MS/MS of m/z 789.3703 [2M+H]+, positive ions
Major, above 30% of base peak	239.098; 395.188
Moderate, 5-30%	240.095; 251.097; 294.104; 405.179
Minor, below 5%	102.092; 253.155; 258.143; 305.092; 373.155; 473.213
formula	C22H23FN4O2
groups	urea; benzene ring; pyrazole; aryl fluoride
smiles	c1cc(-c2nn(-c3ccccc3)cc2CNC(=O)NC2CCCOC2)ccc1F
instrument	Bruker timsTOF Pro 2
collision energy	40 eV
ccs	276.0
